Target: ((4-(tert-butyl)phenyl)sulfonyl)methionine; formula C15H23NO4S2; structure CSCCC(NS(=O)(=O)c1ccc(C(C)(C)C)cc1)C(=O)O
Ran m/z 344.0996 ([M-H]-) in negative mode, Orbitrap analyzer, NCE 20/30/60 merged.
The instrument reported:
Low	148.1119; 149.0959; 296.0943
Mid	63.9617; 212.0735
High	197.0626; 344.0972
